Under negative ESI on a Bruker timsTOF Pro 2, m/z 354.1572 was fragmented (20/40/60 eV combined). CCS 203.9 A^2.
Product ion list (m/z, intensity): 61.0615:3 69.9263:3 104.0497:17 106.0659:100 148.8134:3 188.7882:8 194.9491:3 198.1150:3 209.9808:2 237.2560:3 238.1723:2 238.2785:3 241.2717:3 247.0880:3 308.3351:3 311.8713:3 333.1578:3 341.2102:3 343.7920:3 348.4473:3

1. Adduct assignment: [M-H]-
2. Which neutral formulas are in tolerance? C18H21N5O3 (+0.1 ppm), C8H22ClF4N9 (+6.2 ppm), C10H26ClN9OS (-7.0 ppm); 45 CHNOPSFCl formulas within 10 ppm
3. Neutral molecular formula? C18H21N5O3
4. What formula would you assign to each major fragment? 106.0659 C7H8N-; 104.0497 C7H6N-
5. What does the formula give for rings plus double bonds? 11
6. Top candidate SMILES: Cc1ccc(N2N=C(C(=O)NC3CC(=O)N(C4CC4)C3)NCC2=O)cc1
